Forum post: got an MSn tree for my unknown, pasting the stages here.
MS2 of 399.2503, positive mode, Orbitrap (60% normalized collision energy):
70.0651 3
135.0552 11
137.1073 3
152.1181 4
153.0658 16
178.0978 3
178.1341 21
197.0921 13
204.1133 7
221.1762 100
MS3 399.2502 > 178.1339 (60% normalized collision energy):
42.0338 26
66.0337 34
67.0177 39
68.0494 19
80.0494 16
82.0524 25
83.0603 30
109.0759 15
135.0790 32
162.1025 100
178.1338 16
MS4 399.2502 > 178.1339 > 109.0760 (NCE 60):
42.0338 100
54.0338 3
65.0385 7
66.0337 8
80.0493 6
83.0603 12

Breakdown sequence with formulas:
C21H31N6O2+ -(C11H15N3O2)-> C10H16N3+ -(C4H7N)-> C6H9N2+
Question: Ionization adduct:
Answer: [M+H]+
Question: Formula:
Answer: C21H30N6O2
Question: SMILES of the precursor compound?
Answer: Cc1cc(N2CCN(C(=O)c3n[nH]c4c3CC(C)OC4C)CC2)nc(C(C)C)n1
